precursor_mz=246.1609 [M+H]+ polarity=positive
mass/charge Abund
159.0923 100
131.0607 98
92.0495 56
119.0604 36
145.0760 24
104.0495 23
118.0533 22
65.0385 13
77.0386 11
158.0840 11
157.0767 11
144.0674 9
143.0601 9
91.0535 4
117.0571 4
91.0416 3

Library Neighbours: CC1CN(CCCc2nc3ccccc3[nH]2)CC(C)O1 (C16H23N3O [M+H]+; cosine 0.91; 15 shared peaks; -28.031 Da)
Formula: C14H19N3O
Fragments: 159.0923 C10H11N2+, 131.0607 C8H7N2+, 92.0495 C6H6N+
Smiles: CC(C)C(=O)NCCCc1nc2ccccc2[nH]1
Instrument: Bruker timsTOF Pro 2
Collision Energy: 60 eV
Ccs: 158.3
